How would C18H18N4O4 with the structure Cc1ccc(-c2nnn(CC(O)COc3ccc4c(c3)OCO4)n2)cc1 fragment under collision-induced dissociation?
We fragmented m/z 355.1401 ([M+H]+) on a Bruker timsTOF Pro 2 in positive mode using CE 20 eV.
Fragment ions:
**30-100%** 147.045 [C9H7O2+], 161.083 [C8H9N4+], 177.055 [C10H9O3+], 217.109 [C11H13N4O+], 355.141 [C18H19N4O4+]
**5-30%** 118.066, 119.050 [C8H7O+], 137.024 [C7H5O3+], 151.040 [C8H7O3+], 163.087, 165.056 [C9H9O3+], 327.135
**0-5%** 132.082, 189.103, 195.066 [C11H7N4+], 243.114
